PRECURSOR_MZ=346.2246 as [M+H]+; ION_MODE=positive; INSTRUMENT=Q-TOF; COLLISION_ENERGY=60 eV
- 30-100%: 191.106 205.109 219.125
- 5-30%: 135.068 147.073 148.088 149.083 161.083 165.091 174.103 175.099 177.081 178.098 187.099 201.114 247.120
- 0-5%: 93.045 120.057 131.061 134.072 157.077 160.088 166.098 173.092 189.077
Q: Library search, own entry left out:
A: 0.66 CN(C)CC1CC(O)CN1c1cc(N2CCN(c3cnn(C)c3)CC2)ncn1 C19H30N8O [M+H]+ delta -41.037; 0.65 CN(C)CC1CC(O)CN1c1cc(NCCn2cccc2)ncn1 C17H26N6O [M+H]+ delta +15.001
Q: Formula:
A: C18H27N5O2
Q: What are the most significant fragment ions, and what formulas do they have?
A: 247.120 C12H15N4O2+, 219.125 C11H15N4O+, 205.109 C10H13N4O+, 201.114 C11H13N4+, 161.083 C8H9N4+
Q: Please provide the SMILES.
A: CN(C)CC1CC(O)CN1c1cc(N2CC3(CC=CCO3)C2)ncn1
